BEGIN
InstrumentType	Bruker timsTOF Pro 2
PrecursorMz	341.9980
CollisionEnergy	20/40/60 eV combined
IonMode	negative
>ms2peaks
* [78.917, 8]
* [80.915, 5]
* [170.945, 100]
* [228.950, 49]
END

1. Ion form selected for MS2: [M-H]-
2. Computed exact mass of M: 343.0055
3. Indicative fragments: 78.917 = bromide
4. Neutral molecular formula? C13H14BrNO5
5. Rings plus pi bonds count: 7
6. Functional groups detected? carboxylic acid, amide, benzene ring, morpholine, aryl bromide
7. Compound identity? 4-[2-(4-bromophenoxy)acetyl]morpholine-3-carboxylic acid
8. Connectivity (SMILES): O=C(O)C1COCCN1C(=O)COc1ccc(Br)cc1
